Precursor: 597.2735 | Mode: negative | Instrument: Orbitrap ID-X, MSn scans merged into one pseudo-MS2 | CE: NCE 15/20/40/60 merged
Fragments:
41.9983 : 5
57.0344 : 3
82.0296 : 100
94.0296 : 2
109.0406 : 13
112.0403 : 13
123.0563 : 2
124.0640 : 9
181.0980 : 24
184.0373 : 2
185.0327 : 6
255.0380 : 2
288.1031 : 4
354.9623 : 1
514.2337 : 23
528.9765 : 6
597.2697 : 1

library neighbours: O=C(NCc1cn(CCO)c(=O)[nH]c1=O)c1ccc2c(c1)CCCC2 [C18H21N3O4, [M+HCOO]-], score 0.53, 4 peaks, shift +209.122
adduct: [M-H]-
candidate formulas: C31H39FN4O7 (+0.8 ppm), C27H48Cl2F4O5 (-1.2 ppm), C33H47N2O2PS2 (-1.5 ppm), C23H43F5N4O6S (-2.6 ppm); 262 CHNOPSFCl formulas within 5 ppm
formula: C31H39FN4O7
fragments: 181.0980 C9H13N2O2-; 124.0640 C6H8N2O-; 112.0403 C5H6NO2-; 109.0406 C5H5N2O-; 82.0296 C4H4NO-
diagnostic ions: 41.9983 = cyanate
groups: ester, amide, lactam, ketone, benzene ring, aryl fluoride
name: Rupintrivir
smiles: c1(C(=O)NC(C(=O)CC(Cc2ccc(F)cc2)C(=O)NC(C=CC(=O)OCC)CC2CCNC2=O)C(C)C)cc(C)on1
